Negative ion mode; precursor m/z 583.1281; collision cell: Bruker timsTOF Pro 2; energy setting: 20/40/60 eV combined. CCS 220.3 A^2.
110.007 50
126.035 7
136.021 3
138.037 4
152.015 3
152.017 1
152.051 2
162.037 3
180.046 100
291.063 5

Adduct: [2M-H]-
Formula: C14H13FN2O2S
Precursor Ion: C28H25F2N4O4S2-
Fragments: 180.046 C9H7FNO2-; 162.037 C9H5FNO-; 136.021 C7H3FNO-; 110.007 C5H4NS-
Smiles: N(C(=O)CCSc1ccccn1)c1cc(F)ccc1O
